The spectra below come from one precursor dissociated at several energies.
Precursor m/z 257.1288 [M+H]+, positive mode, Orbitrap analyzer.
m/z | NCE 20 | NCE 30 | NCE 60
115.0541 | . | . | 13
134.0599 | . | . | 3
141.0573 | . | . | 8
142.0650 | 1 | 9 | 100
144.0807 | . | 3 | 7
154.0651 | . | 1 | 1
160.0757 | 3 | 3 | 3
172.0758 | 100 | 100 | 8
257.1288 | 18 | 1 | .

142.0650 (C10H8N+) becomes the base peak at high energy, while 172.0758 (C11H10NO+) holds that role at low energy.
Determine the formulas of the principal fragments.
172.0758 C11H10NO+, 142.0650 C10H8N+
Neutral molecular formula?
C15H16N2O2
Proposed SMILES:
COc1ccc2cccnc2c1CNC(=O)C1CC1
